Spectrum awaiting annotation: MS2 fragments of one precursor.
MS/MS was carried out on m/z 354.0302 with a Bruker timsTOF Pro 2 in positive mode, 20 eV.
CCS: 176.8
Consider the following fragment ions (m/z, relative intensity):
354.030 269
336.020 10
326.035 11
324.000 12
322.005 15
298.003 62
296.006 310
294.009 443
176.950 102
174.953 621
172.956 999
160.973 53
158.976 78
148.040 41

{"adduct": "[M+H]+", "formula": "C16H13Cl2NO4", "groups": "ester; amide; methoxy; benzene ring; aryl chloride", "smiles": "c1cc(Cl)c(C(=O)Nc2cccc(OCC(=O)OC)c2)cc1Cl", "name": "methyl 2-[3-(2,5-dichlorobenzamido)phenoxy]acetate"}
